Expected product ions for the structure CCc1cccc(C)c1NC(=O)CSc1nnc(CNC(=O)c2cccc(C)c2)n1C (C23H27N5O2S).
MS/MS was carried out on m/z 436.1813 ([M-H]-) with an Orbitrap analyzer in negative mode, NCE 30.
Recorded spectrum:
57.9751 2 CNS-
114.0125 8 C3H4N3S-
134.0606 8 C8H8NO-
173.0710 2
206.0637 12 C11H12NOS-
229.1086 2 C12H13N4O-
233.0746 8
260.0730 2
261.0806 100 C12H13N4OS-
275.0963 14 C13H15N4OS-
436.1808 3 C23H26N5O2S-
